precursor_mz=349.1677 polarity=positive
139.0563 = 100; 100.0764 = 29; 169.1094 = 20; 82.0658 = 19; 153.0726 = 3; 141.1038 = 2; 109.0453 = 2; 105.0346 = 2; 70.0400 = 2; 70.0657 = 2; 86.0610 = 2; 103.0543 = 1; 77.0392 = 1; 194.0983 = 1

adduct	[M+H]+
candidate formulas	C19H25ClN2O2 (-0.1 ppm), C12H24F4N4OS (-0.8 ppm), C17H21FN4O3 (+1.9 ppm), C12H25ClN8S (-2.1 ppm), C16H25FO7 (+5.7 ppm); 59 CHNOPSFCl formulas within 10 ppm
formula	C17H21FN4O3
groups	amide; alcohol; methoxy; benzene ring; pyrrolidine; aryl fluoride
smiles	COc1ccc(CCC(=O)N2CCC(O)(Cn3ccnn3)C2)cc1F
instrument	Bruker timsTOF Pro 2
collision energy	40 eV
ccs	173.0
